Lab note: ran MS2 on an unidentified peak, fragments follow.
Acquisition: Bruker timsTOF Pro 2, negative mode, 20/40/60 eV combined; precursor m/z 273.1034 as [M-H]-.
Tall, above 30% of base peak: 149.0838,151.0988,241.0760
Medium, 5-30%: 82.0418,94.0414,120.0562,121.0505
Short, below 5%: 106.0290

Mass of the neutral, [M-H]- basis: 273.1034 + 1.0073 = 274.1107 Da
Accurate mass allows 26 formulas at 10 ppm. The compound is C10H18N4O3S (+2.6 ppm, 4 rings plus double bonds).
With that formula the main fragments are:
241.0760 C9H13N4O2S-, loss of methanol (CH4O)
151.0988 C7H11N4-, loss of C3H6O3S
149.0838 C7H9N4-, loss of C3H8O3S
94.0414 C4H4N3-, loss of C6H13NO3S
82.0418 C3H4N3-, loss of C7H13NO3S
Fragment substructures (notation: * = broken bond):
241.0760 *CCS(=O)(=O)N1CCCC(c2nnc[nH]2)C1
151.0988 *N1CCCC(c2nnc[nH]2)C1
149.0838 *N1CCCC(c2nnc[nH]2)C1
82.0418 *C(*)c1nnc[nH]1
These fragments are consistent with 1-(2-methoxyethanesulfonyl)-3-(4H-1,2,4-triazol-3-yl)piperidine, C10H18N4O3S (O=S(=O)(CCOC)N1CCCC(c2nnc[nH]2)C1).
